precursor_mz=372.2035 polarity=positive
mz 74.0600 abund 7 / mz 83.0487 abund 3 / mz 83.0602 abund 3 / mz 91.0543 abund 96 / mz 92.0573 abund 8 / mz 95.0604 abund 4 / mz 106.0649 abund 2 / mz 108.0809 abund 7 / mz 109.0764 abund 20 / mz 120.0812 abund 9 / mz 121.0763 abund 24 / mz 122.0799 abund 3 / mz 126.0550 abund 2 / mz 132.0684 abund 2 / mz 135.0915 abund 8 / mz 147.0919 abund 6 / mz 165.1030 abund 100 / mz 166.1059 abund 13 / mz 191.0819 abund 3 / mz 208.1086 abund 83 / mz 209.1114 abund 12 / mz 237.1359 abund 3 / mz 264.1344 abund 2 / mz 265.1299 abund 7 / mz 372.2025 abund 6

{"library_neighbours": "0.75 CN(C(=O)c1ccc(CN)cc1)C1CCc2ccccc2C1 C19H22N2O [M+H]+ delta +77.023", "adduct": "[M+H]+", "formula": "C19H25N5O3", "diagnostic_ions": "91.0543 = benzyl/tropylium", "smiles": "c1cc(C2CC(NC(=O)NCC(=O)NCc3ccccc3)CCO2)n(C)n1", "instrument": "Bruker timsTOF Pro 2", "collision_energy": "stepped 20/40/60 eV", "ccs": "181.0"}
